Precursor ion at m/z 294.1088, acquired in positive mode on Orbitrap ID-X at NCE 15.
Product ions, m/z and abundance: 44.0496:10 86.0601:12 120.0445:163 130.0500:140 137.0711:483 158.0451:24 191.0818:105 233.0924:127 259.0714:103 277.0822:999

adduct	[M+H]+
neutral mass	293.1012
candidate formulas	C19H13F2N (-0.3 ppm), C13H15N3O5 (+1.2 ppm), C14H19N3S2 (-1.8 ppm), C10H19ClF3NO3 (+3.3 ppm), C11H20NO6P (-4.4 ppm); 17 CHNOPSFCl formulas within 5 ppm
formula	C13H15N3O5
fragments	277.0822 C13H13N2O5+; 233.0924 C12H13N2O3+; 137.0711 C7H9N2O+; 130.0500 C5H8NO3+; 120.0445 C7H6NO+
class	Benzene and substituted derivatives
np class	Alkaloids; Anthranilic acid alkaloids
groups	carboxylic acid, amide, benzene ring
smiles	CC(NC(=O)CC(=O)O)C(=O)Nc1ccccc1C(N)=O
name	3-[[1-(2-carbamoylanilino)-1-oxopropan-2-yl]amino]-3-oxopropanoic acid
reported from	Penicillium chrysogenum
